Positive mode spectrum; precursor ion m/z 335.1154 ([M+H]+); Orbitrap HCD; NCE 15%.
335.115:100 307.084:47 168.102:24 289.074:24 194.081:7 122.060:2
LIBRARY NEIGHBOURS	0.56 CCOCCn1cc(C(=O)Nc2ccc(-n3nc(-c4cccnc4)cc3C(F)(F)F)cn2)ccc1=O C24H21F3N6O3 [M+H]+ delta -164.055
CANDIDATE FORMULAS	C17H19ClN2O3 (-0.9 ppm), C12H20Cl2N6O (+1.7 ppm), C11H20F2O9 (+1.8 ppm), C9H19N8O2PS (-2.4 ppm), C12H22ClF3N2OS (-3.7 ppm); 36 CHNOPSFCl formulas within 5 ppm
FORMULA	C17H19ClN2O3
FRAGMENTS	307.084 C15H16ClN2O3+; 289.074 C15H14ClN2O2+; 194.081 C10H12NO3+; 168.102 C9H14NO2+
SMILES	CCOC(=O)c1[nH]c(C)c(C(=O)NCc2cccc(Cl)c2)c1C
